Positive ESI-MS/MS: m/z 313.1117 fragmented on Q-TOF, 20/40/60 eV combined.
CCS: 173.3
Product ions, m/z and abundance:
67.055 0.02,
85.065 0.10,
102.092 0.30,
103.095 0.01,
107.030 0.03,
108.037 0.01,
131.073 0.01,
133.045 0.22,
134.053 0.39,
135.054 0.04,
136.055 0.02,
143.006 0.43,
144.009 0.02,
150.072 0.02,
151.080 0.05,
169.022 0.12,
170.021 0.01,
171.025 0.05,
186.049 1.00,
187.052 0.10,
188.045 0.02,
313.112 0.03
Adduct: [M+H]+
Formula: C15H18ClFN2O2
Smiles: O=C(NC1CCOCC1)NC1CC1c1ccc(Cl)c(F)c1
